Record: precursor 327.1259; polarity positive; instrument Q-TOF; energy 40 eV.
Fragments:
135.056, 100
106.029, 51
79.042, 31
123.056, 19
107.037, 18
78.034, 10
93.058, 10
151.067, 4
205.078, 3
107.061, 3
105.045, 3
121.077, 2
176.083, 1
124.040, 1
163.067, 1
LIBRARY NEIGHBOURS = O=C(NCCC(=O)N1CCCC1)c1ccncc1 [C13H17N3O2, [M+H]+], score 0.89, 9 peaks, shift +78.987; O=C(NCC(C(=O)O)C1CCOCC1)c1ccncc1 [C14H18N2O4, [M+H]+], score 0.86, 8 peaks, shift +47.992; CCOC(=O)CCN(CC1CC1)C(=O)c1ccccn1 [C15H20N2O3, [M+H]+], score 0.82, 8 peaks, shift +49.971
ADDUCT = [M+H]+
NEUTRAL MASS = 326.1179
FORMULA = C17H15FN4O2
PRECURSOR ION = C17H16FN4O2+
GROUPS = amide, benzene ring, pyridine, aryl fluoride
SMILES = C(CNC(=O)c1ccncc1)c1nc(-c2ccc(C)c(F)c2)no1
NAME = N-{2-[3-(3-fluoro-4-methylphenyl)-1,2,4-oxadiazol-5-yl]ethyl}pyridine-4-carboxamide
